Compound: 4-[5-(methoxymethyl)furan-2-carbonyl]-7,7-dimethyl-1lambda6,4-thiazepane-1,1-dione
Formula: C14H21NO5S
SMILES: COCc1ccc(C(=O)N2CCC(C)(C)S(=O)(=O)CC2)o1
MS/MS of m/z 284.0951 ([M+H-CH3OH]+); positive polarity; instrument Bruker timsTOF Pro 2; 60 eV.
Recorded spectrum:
67.0559=49 (C5H7+)
78.0468=30 (C6H6+)
80.0494=50 (C5H6N+)
81.0343=999 (C5H5O+)
91.0547=140
94.0415=46 (C6H6O+)
95.0355=30
95.0491=59 (C6H7O+)
96.0417=25
96.0801=27 (C6H10N+)
106.0653=29 (C7H8N+)
110.0951=39 (C7H12N+)
115.0548=25
117.0571=33 (C8H7N+)
118.0681=61 (C5H12NS+)
131.0781=27 (C6H13NS+)
132.0799=46 (C9H10N+)
134.0575=35
219.0902=27 (C12H13NO3+)
